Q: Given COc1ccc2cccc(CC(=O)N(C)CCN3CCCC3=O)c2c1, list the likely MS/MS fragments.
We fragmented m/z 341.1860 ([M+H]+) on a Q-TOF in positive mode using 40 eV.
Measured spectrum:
# Dominant (>30%)
112.077 / 171.081
# Intermediate (5-30%)
125.108 / 143.119 / 256.135
# Minor (<5%)
84.082 / 128.063
CCS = 174.4
